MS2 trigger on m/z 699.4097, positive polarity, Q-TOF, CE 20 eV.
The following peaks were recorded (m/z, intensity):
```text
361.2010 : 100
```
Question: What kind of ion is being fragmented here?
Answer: [2M+Na]+
Question: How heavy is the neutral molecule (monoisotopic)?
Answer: 338.2107
Question: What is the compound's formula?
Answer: C20H26N4O
